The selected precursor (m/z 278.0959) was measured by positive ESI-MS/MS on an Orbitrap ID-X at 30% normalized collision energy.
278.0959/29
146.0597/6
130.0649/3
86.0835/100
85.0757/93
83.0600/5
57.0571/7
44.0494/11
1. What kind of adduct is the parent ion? [M+H]+
2. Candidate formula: C13H15N3O2S
3. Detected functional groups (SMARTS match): secondary amine, sulfonamide, benzene ring, pyridine, piperazine
4. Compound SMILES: c1ccc2c(S(=O)(=O)N3CCNCC3)cccc2n1
